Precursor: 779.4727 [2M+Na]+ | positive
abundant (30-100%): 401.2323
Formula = C23H30N4O
Instrument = Bruker timsTOF Pro 2
Collision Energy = 20 eV
Ccs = 286.8
